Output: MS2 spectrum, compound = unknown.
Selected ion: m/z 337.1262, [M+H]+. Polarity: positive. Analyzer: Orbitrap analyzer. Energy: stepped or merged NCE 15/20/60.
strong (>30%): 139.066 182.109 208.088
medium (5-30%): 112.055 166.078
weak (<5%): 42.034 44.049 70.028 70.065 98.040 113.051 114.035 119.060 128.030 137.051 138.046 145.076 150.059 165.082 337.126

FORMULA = C16H15F3N4O
SMILES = O=C(Nc1cc(F)cc(F)c1)N1CCN(c2ncccc2F)CC1
